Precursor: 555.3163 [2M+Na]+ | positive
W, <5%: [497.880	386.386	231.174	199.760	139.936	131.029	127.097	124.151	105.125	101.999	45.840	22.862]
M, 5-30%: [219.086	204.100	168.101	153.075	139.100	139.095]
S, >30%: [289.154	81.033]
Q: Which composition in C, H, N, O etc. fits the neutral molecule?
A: C14H22N2O3
Q: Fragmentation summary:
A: 204.100 C10H15NNaO2+, 168.101 C9H14NO2+, 81.033 C5H5O+
Q: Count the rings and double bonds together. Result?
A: 5
Q: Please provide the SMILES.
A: CC(C)NC(=O)N(Cc1ccco1)CC1CCCO1
Q: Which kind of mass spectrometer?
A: Bruker timsTOF Pro 2
Q: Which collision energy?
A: 60 eV
Q: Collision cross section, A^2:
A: 234.7
